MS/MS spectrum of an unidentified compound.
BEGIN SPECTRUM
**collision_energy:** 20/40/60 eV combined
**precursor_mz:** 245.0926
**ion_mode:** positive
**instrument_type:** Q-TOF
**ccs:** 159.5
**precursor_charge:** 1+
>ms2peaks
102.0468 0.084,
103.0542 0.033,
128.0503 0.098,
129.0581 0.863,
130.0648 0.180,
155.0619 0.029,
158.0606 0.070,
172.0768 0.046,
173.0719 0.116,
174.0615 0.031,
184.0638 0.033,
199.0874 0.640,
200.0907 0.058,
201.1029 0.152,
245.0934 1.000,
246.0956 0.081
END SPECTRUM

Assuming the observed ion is [M+H]+, M is 245.0926 - 1.0073 = 244.0853 Da.
10 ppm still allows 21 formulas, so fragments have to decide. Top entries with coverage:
C5H14ClFN6O2 +1.0 ppm, 43%
C13H12N2O3 +2.2 ppm, 86%
C7H13N6O2P +6.4 ppm, 85%
C11H9FN6 -8.0 ppm, 71%
Selected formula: C13H12N2O3 (error +2.2 ppm, RDBE 9).
Fragment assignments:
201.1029 C12H13N2O+, loss of carbon dioxide (CO2)
199.0874 C12H11N2O+, loss of formic acid (or H2O + CO) (CH2O2)
173.0719 C10H9N2O+, loss of C3H4O2
129.0581 C9H7N+, loss of C4H6NO3
128.0503 C9H6N+, loss of C4H7NO3
Identification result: 2-[(quinolin-6-yl)formamido]propanoic acid (C13H12N2O3) with SMILES CC(NC(=O)c1ccc2ncccc2c1)C(=O)O.
